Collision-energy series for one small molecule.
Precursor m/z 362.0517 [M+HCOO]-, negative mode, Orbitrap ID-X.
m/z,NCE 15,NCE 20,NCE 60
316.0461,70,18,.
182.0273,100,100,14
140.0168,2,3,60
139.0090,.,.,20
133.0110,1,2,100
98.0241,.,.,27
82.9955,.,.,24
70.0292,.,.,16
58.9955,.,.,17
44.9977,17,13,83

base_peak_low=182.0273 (C8H8NO2S-); base_peak_high=133.0110 (C8H5S-)
- Assigned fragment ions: 316.0461 C16H14NO2S2-, 182.0273 C8H8NO2S-, 140.0168 C6H6NOS-, 139.0090 C6H5NOS-, 133.0110 C8H5S-, 98.0241 C4H4NO2-, 82.9955 C4H3S-, 70.0292 C3H4NO-
- Provide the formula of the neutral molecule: C16H15NO2S2
- What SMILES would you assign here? CC(O)(CNC(=O)c1ccsc1)c1cc2ccccc2s1
